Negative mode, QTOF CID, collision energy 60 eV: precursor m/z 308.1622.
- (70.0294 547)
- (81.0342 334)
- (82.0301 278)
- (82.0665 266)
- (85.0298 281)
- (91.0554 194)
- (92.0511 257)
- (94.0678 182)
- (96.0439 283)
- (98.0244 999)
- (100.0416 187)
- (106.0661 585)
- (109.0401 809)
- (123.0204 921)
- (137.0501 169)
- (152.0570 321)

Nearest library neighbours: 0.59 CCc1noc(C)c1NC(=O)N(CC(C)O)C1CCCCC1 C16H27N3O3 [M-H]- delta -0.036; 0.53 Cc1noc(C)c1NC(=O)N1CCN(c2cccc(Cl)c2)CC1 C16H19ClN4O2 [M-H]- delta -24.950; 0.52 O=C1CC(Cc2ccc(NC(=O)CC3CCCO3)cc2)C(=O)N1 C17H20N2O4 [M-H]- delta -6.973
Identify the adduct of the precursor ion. [M-H]-
exact_mass_neutral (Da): 309.1689
So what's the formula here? C15H23N3O4
Ring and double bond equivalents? 6
Which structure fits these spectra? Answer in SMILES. C1N(C(=O)Nc2c(CC)noc2C)CC(C)OC12CCOC2
